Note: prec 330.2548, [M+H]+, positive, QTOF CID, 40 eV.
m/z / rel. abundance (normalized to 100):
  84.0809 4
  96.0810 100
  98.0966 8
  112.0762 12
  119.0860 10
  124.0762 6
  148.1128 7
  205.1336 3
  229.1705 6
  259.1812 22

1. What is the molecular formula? C20H31N3O
2. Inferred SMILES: Cc1ccccc1CCNC(=O)CN1CCCC1CN1CCCC1
